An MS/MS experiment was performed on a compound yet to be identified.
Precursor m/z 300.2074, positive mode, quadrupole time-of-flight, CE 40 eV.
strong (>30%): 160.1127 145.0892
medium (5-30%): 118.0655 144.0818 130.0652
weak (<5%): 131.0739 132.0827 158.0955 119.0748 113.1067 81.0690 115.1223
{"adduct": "[M+H]+", "fragments": "160.1127 C11H14N+, 145.0892 C10H11N+, 144.0818 C10H10N+, 130.0652 C9H8N+, 118.0655 C8H8N+", "formula": "C18H25N3O", "groups": "aniline nitrogen; benzene ring", "smiles": "CC(C)CCc1noc(CNc2cccc3c2CCCC3)n1"}
